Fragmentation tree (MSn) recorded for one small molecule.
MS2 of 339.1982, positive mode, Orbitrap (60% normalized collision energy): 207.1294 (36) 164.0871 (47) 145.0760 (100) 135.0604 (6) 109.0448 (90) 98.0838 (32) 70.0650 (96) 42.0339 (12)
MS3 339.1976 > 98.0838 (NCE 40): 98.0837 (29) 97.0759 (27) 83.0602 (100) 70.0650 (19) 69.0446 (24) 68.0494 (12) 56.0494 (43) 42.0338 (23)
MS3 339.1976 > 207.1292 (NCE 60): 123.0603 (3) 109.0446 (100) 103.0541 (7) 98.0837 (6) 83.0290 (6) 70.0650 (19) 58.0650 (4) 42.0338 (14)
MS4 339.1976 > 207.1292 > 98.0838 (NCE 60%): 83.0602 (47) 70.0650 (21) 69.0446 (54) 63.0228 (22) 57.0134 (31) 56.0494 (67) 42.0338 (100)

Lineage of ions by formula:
C20H24FN4+ -(C15H14FN2)-> C5H10N2+
C20H24FN4+ -(C8H8N2)-> C12H16FN2+ -(C7H6F)-> C5H10N2+
Which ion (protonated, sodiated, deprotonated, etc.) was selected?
[M+H]+
Chemical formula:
C20H23FN4
Proposed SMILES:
Cn1c(CN2CCN(Cc3cccc(F)c3)CC2)nc2ccccc21
